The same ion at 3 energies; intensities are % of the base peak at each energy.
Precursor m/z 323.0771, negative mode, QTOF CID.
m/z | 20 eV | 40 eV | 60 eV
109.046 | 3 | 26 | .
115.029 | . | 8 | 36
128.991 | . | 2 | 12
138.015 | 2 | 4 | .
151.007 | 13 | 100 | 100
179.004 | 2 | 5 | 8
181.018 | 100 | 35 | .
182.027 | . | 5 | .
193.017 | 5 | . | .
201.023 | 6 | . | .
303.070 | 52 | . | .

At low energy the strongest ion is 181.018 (C8H6ClN2O-), but at high energy 151.007 (C7H4ClN2-) outgrows it.
adduct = [M-H]-
fragments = 303.070 C16H13ClFN2O-, 181.018 C8H6ClN2O-, 151.007 C7H4ClN2-, 128.991 C6H3ClF-, 109.046 C7H6F-
formula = C16H15ClF2N2O
smiles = O=C(CNc1ccc(Cl)cc1F)NCCc1ccc(F)cc1
